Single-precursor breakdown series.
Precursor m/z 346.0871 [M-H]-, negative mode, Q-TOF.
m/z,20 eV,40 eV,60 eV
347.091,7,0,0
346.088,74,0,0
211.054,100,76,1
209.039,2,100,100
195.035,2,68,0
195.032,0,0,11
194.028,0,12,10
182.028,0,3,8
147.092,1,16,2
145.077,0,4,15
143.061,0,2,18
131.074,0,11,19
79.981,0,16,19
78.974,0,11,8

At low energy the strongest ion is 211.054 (C9H11N2O2S-), but at high energy 209.039 (C9H9N2O2S-) outgrows it.
{"formula": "C16H17N3O4S", "smiles": "NS(=O)(=O)c1ccc2c(c1)N(Cc1ccccc1[N+](=O)[O-])CCC2"}
